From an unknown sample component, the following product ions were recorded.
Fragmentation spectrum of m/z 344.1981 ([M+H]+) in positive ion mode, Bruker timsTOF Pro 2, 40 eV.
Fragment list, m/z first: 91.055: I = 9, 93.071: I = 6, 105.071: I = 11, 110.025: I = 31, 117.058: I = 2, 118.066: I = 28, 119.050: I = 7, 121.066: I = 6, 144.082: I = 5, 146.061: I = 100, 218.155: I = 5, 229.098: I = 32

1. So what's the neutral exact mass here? 343.1896
2. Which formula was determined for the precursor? C19H26N3O3+
3. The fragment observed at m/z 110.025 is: C5H4NO2+
4. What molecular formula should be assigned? C19H25N3O3
5. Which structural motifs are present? amide; tertiary amine; benzene ring; morpholine
6. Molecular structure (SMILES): O=C(NCc1ccccc1CN1CC(C)OC(C)C1)c1cc(C)on1
7. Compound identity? N-({2-[(2,6-dimethylmorpholin-4-yl)methyl]phenyl}methyl)-5-methyl-1,2-oxazole-3-carboxamide
